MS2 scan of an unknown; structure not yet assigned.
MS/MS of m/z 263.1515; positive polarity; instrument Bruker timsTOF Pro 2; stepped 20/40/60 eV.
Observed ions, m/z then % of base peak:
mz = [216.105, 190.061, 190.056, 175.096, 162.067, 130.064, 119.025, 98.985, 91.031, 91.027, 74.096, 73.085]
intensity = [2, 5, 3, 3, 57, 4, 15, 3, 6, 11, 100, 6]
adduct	[M+H]+
formula	C13H18N4O2
smiles	N#Cc1c[nH]c(C(=O)NC(C)C(=O)N(CC)CC)c1
